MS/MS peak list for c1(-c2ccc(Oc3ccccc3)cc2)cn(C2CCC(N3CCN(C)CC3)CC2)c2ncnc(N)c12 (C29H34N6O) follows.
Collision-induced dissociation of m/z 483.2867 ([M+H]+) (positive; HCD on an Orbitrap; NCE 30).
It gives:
Tall (30-100%) | 181.1700 383.1866
Medium (5-30%) | 196.1121
Short (0-5%) | 483.2864
